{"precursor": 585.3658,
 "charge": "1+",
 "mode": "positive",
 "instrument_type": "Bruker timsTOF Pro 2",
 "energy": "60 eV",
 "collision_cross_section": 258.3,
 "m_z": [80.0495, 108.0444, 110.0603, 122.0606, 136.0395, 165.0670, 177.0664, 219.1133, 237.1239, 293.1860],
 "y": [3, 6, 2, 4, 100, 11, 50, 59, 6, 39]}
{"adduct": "[2M+H]+", "neutral_mass": "292.1787", "precursor_ion": "C32H49N4O6+", "fragments": "293.1860 C16H25N2O3+, 237.1239 C12H17N2O3+, 219.1133 C12H15N2O2+, 177.0664 C9H9N2O2+, 165.0670 C8H9N2O2+, 136.0395 C7H6NO2+, 122.0606 C7H8NO+, 108.0444 C6H6NO+", "formula": "C16H24N2O3", "smiles": "CC(C)COC1CCN(C(=O)c2ccn(C)c(=O)c2)CC1", "name": "1-methyl-4-[4-(2-methylpropoxy)piperidine-1-carbonyl]-1,2-dihydropyridin-2-one"}
